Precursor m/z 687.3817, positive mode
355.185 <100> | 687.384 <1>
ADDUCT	[2M+Na]+
NEUTRAL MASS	332.1961
FORMULA	C16H24N6O2
INSTRUMENT	Bruker timsTOF Pro 2
COLLISION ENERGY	20 eV
CCS	259.1
